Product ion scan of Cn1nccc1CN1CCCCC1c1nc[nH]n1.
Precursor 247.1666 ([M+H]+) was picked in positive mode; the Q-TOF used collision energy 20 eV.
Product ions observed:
84.0813=0.12
95.0612=1.00
151.0989=0.25
164.0936=0.03
165.1145=0.06
178.1348=0.26
247.1673=0.51
